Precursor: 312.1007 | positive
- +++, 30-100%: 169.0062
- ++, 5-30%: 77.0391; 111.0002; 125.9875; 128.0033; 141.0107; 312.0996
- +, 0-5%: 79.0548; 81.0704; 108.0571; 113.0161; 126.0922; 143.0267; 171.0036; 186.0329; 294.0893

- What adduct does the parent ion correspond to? [M+H]+
- Formula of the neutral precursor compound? C15H18ClNO4
- For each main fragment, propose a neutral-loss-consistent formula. 169.0062 C8H6ClO2+; 141.0107 C7H6ClO+; 125.9875 C6H3ClO+
- What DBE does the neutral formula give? 7
- Which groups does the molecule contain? carboxylic acid; amide; methoxy; benzene ring; aryl chloride
- Name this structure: 4-(4-chloro-3-methoxybenzamido)cyclohexane-1-carboxylic acid
- Resolved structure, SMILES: COc1cc(C(=O)NC2CCC(C(=O)O)CC2)ccc1Cl
- MS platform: Bruker timsTOF Pro 2
- Which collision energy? 20/40/60 eV combined
- CCS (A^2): 173.3
